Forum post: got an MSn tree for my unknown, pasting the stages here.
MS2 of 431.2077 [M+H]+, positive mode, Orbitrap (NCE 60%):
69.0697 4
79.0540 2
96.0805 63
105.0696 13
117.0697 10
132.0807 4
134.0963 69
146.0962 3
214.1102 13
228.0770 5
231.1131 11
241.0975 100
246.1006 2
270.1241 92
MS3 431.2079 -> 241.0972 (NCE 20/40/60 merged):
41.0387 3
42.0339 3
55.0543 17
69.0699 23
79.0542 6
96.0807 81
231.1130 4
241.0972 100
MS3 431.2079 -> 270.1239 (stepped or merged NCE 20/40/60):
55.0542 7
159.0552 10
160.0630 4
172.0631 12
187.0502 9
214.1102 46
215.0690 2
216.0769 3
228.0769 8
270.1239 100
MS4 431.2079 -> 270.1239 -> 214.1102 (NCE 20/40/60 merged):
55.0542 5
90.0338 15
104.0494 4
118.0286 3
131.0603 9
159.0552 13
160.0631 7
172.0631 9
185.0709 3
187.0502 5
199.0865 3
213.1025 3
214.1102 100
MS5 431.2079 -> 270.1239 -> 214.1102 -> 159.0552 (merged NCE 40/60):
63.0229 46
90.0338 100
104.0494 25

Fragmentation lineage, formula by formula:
C25H27N4O3+ -(C11H14N2O)-> C14H13N2O2+
C25H27N4O3+ -(C10H11NO)-> C15H16N3O2+ -(C2H2NO)-> C13H14N2O+ -(C4H7)-> C9H7N2O+
1. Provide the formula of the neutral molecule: C25H26N4O3
2. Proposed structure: O=C(NCC(=O)N1CCc2ccccc2C1)c1ccc2c(=O)n3c(nc2c1)CCCCC3
